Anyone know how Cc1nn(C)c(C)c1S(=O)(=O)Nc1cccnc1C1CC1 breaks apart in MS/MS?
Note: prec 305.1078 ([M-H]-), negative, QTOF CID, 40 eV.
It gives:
107.061=38  108.069=227  109.077=999  131.061=36  172.031=143  173.039=395  305.108=85
